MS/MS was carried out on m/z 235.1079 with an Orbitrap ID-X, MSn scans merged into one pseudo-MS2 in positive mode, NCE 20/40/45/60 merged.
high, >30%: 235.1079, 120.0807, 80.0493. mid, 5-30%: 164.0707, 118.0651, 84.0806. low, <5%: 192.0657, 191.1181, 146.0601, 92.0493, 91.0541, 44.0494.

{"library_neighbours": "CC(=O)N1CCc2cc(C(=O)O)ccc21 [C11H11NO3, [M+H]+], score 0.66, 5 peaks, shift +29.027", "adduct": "[M+H]+", "formula": "C12H14N2O3", "smiles": "CCN1C(=O)CC(C(=O)O)C1c1cccnc1"}
